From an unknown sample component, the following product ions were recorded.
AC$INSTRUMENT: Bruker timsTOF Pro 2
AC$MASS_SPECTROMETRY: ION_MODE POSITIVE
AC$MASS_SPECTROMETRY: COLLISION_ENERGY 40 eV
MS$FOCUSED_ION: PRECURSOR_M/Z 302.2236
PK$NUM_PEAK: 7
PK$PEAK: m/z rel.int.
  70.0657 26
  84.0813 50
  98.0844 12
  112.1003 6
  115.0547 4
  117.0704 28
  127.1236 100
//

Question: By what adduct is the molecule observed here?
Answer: [M+H]+
Question: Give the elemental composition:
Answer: C18H27N3O
Question: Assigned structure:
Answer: C1(NC(=O)CCN2CCN(CC)CC2)CCc2ccccc21
